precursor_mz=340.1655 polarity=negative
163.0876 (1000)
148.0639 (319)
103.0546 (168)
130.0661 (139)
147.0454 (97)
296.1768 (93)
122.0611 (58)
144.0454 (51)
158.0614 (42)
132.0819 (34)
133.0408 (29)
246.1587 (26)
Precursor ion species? [M-H]-
What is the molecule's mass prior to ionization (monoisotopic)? 341.1739
Formula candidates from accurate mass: C19H23N3O3 (-3.4 ppm), C7H20F5N9O (+4.9 ppm), C12H29ClN5O2P (-5.8 ppm); 39 CHNOPSFCl formulas within 10 ppm
Provide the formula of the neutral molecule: C19H23N3O3
What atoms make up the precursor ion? C19H22N3O3-
SMILES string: Cc1nn(C)c(C)c1C(C)C(=O)N1CCc2cccc(C(=O)O)c2C1
Q: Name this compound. 2-[2-(1,3,5-trimethyl-1H-pyrazol-4-yl)propanoyl]-1,2,3,4-tetrahydroisoquinoline-8-carboxylic acid
MS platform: Bruker timsTOF Pro 2
Which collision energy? 40 eV
CCS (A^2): 188.6
